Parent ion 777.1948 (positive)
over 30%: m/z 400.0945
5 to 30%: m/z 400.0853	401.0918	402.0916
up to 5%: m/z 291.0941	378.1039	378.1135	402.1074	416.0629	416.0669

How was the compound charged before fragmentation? [2M+Na]+. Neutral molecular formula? C17H19N3O5S. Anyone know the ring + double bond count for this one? 10. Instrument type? Bruker timsTOF Pro 2. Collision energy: 20/40/60 eV combined. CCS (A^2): 250.7.
